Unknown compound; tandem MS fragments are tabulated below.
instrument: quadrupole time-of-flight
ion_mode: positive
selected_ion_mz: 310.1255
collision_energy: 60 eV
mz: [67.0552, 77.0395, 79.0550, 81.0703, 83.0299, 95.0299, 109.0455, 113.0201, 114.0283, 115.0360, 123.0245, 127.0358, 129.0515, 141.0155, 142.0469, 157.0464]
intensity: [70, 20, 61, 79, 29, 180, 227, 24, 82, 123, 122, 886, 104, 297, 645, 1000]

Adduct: [M+H]+
Formula: C16H17F2NO3
Name: methyl 2-[2-(cyclopent-2-en-1-yl)acetamido]-2-(2,5-difluorophenyl)acetate
Smiles: COC(=O)C(NC(=O)CC1C=CCC1)c1cc(F)ccc1F
